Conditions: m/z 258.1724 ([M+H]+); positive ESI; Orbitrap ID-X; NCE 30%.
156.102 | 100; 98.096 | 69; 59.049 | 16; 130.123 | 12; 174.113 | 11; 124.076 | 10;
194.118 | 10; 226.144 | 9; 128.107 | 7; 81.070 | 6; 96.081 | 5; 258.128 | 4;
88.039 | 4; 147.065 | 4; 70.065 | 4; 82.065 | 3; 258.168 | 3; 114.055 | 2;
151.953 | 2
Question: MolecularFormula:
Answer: C14H19N5
Question: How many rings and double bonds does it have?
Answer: 8
Question: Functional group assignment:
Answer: piperidine; imidazole
Question: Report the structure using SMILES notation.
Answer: c1(N2CCC(c3ncc[nH]3)CC2)nc(C)cnc1C
